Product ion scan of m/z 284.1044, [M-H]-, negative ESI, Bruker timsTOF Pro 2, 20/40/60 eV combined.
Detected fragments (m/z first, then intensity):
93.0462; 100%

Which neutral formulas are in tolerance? C15H15N3O3 (+1.2 ppm), C8H15N9OS (-1.2 ppm), C12H19ClF3NO (+3.3 ppm), C9H17F2N3O5 (-6.8 ppm); 30 CHNOPSFCl formulas within 10 ppm. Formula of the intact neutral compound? C15H15N3O3. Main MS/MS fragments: 93.0462 C5H5N2-. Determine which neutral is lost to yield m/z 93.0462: C10H9NO3. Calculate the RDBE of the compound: 10. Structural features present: urea; benzene ring; pyridine. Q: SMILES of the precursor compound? O=C(NCc1ccc2c(c1)OCCO2)Nc1cccnc1.
